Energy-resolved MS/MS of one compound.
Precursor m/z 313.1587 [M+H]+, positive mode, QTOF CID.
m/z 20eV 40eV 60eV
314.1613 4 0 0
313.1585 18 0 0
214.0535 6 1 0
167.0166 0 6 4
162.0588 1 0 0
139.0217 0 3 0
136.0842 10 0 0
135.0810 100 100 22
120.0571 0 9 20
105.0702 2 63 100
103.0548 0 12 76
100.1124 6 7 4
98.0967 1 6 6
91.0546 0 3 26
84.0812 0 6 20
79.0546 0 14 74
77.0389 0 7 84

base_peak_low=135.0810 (C9H11O+); base_peak_high=105.0702 (C8H9+)
{"fragments": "135.0810 C9H11O+, 120.0571 C8H8O+, 105.0702 C8H9+, 103.0548 C8H7+, 91.0546 C7H7+, 84.0812 C5H10N+, 79.0546 C6H7+, 77.0389 C6H5+", "formula": "C15H24N2O3S", "smiles": "c1ccc(CCNS(=O)(=O)N2CCCCC2C)c(OC)c1", "name": "N-[2-(2-methoxyphenyl)ethyl]-2-methylpiperidine-1-sulfonamide"}
